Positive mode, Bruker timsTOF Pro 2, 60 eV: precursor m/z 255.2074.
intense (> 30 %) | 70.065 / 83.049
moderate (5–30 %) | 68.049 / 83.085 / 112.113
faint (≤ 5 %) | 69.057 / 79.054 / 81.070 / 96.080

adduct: [M+H]+
neutral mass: 254.1994
precursor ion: C14H27N2O2+
formula: C14H26N2O2
smiles: CC1(C)CNCCC1NC(=O)CC1CCOCC1
